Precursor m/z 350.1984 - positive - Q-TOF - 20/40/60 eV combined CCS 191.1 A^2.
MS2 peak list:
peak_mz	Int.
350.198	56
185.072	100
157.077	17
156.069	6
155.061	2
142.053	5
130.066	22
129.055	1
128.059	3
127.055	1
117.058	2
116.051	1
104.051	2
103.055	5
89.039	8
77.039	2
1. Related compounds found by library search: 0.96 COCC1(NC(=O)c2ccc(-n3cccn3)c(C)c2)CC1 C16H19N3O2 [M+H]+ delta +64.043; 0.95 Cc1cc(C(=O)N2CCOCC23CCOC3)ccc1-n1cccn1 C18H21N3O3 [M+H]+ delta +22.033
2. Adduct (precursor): [M+H]+
3. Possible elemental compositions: C20H23N5O (+2.5 ppm), C16H28FNO6 (+3.0 ppm), C16H31NO5S (-3.4 ppm), C12H27N7O3S (+4.3 ppm); 27 CHNOPSFCl formulas within 10 ppm
4. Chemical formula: C20H23N5O
5. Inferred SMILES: Cc1cc(C(=O)N2CCC(Cc3ncc[nH]3)CC2)ccc1-n1cccn1
